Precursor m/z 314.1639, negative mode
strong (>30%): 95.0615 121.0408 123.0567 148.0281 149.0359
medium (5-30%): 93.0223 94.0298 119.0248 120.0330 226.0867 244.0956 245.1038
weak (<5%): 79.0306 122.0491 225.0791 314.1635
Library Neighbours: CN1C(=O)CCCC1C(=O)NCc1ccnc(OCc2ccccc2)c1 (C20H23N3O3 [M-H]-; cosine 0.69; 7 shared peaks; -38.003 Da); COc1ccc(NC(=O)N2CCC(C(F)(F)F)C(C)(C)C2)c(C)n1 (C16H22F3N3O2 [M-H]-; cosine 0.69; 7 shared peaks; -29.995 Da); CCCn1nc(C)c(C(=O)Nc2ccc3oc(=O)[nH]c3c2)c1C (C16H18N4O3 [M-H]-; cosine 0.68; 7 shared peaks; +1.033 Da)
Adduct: [M-H]-
Formula: C16H21N5O2
Fragments: 149.0359 C7H5N2O2-, 121.0408 C6H5N2O-, 95.0615 C5H7N2-
Groups: amide, secondary amine, pyridine, pyrrolidine, pyrazole
Smiles: Cc1n[nH]c(C(=O)NCc2cc(OC3CCNC3)ccn2)c1C
Name: 3,4-dimethyl-N-{[4-(pyrrolidin-3-yloxy)pyridin-2-yl]methyl}-1H-pyrazole-5-carboxamide
Instrument: Bruker timsTOF Pro 2
Collision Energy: 40 eV
Ccs: 172.0
